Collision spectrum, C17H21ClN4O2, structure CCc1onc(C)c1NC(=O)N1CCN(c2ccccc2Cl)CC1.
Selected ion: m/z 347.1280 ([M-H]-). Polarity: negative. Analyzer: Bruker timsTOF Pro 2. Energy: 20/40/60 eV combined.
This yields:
mz,intensity,formula
82.030,3,C4H4NO-
84.046,4,C4H6NO-
96.033,3,
112.040,17,
124.027,4,
125.071,3,C6H9N2O-
126.011,8,C6H5ClN-
137.035,3,C6H5N2O2-
151.051,3,C7H7N2O2-
152.059,37,
195.070,100,C10H12ClN2-
248.060,4,
250.075,6,
277.063,3,C13H12ClN3O2-
278.108,3,
291.101,4,C14H16ClN4O-
303.139,2,C16H20ClN4-
306.102,27,C15H17ClN3O2-
347.129,43,C17H20ClN4O2-
